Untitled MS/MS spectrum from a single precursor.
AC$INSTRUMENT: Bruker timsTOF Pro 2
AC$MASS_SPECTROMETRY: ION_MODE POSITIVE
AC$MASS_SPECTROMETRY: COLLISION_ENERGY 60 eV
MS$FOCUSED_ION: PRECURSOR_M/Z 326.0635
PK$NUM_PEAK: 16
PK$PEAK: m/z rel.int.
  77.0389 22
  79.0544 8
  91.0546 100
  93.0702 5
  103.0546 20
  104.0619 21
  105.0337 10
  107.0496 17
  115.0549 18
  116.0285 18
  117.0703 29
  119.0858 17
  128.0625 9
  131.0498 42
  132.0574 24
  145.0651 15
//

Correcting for [M+H]+, the parent compound comes out at 326.0635 - 1.0073 = 325.0562 Da.
Accurate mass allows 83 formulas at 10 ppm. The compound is C13H15N3O3S2 (+2.3 ppm, 8 rings plus double bonds).
Breaking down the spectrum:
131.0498 C9H7O+, loss of C4H9N3O2S2
117.0703 C9H9+, loss of C4H7N3O3S2
115.0549 C9H7+, loss of C4H9N3O3S2
104.0619 C8H8+, loss of C5H8N3O3S2
103.0546 C8H7+, loss of C5H9N3O3S2
91.0546 C7H7+, loss of C6H9N3O3S2; benzyl/tropylium
77.0389 C6H5+, loss of C7H11N3O3S2; phenyl
Annotation: c1cc2c(c(S(=O)(=O)N(C)c3nncs3)c1)OC(C)(C)C2, C13H15N3O3S2
